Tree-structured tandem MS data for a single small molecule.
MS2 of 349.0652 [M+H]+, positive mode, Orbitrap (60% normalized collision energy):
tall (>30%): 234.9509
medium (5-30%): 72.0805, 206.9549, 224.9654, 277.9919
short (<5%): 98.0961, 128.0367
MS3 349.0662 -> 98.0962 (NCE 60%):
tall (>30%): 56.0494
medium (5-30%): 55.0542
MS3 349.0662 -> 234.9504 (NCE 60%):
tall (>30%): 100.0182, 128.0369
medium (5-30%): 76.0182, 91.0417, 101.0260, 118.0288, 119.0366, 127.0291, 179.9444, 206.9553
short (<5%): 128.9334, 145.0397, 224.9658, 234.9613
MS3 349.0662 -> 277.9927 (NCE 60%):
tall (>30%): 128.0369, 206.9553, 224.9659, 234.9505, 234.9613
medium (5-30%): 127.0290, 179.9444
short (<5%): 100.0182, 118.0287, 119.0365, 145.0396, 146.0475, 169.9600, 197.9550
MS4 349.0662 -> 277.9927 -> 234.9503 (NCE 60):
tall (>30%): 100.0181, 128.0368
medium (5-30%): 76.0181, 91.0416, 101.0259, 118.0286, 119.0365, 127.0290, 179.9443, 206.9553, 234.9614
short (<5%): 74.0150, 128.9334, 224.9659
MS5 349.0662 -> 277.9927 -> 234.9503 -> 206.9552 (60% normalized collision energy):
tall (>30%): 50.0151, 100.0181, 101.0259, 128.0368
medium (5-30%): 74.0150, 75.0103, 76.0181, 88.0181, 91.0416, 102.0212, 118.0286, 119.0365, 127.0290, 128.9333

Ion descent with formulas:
C15H18BrN4O+ -(C9H6BrN3O)-> C6H12N+
C15H18BrN4O+ -(C6H14N2)-> C9H4BrN2O+
C15H18BrN4O+ -(C4H9N)-> C11H9BrN3O+ -(C2H5N)-> C9H4BrN2O+ -(CO)-> C8H4BrN2+
Formula	C15H17BrN4O
Smiles	O=C(NCCN1CCCC1)c1cc(Br)c2nccnc2c1
